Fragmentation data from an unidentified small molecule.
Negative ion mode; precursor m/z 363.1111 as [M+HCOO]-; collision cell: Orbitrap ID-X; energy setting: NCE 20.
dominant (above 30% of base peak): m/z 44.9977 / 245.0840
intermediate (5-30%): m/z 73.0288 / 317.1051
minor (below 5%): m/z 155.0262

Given [M+HCOO]-, one obtains M = 363.1111 - 44.9982 = 318.1129 Da.
Of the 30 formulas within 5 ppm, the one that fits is C17H19ClN2O2 (-1.9 ppm, RDBE 9).
The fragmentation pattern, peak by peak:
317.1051 C17H18ClN2O2-, loss of formic acid from the adduct (CH2O2)
245.0840 C14H14ClN2-, loss of C4H6O4
155.0262 C8H8ClO-, loss of C10H12N2O3
73.0288 C3H5O2-, loss of C15H15ClN2O2
Observed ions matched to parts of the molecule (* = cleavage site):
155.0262 *Oc1cc(C)c(Cl)c(C)c1
73.0288 *OC(C)C(*)=O
Result: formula C17H19ClN2O2, SMILES c1(Cl)c(C)cc(OC(C)C(=O)NCc2cccnc2)cc1C
